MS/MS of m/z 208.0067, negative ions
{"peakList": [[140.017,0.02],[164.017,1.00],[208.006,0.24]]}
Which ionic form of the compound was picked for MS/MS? [M-H]-. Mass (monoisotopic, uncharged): 209.0147. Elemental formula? C9H7NO3S. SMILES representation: O=C1CSc2cc(C(=O)O)ccc2N1. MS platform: Orbitrap ID-X. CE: NCE 20%.
